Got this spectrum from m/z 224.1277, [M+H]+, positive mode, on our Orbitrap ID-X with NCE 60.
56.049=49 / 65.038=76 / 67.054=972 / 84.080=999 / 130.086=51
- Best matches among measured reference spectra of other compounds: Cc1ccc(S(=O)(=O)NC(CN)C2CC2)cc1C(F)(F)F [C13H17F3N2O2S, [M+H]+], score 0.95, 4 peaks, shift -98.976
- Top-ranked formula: C12H17NO3
- Major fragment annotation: 84.080 C5H10N+; 67.054 C5H7+; 65.038 C5H5+
- What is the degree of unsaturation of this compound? 5
- Which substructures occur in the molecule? carboxylic acid, amide, piperidine
- Annotation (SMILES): O=C(O)C1CCCCN1C(=O)C1CC=CC1
